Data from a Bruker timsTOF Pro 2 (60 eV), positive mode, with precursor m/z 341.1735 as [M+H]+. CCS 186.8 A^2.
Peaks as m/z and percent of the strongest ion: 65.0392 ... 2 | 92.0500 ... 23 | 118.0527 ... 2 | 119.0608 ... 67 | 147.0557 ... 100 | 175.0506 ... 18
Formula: C17H20N6O2
Smiles: Cn1c(=O)[nH]c2ccc(C(=O)N3CCC(Cn4cncn4)CC3)cc21
